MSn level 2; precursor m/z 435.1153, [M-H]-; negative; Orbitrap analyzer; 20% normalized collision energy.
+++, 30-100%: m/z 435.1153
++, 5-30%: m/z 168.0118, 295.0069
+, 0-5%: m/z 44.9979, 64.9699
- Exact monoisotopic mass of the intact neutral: 436.1224
- Formula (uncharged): C21H25ClN2O4S
- Best-matching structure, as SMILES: O=C(COc1ccc(S(=O)(=O)NCc2ccccc2)cc1Cl)N1CCCCCC1
